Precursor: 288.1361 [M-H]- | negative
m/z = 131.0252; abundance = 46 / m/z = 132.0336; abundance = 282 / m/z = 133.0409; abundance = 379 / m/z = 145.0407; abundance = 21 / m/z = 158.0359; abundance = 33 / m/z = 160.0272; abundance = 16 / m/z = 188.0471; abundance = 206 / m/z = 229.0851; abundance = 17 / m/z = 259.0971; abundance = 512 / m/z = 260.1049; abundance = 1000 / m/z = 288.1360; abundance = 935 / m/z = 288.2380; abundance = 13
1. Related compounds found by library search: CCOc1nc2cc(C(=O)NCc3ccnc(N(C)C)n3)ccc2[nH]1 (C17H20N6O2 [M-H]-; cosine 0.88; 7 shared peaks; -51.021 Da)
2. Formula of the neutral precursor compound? C15H19N3O3
3. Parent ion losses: C2H4 (ethylene) to 260.1049
4. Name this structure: 2-ethoxy-N-[(oxolan-2-yl)methyl]-1H-1,3-benzodiazole-5-carboxamide
5. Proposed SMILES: O(CC)c1nc2ccc(C(=O)NCC3CCCO3)cc2[nH]1
6. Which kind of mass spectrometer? Bruker timsTOF Pro 2
7. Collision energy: 20/40/60 eV combined
8. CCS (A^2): 177.0
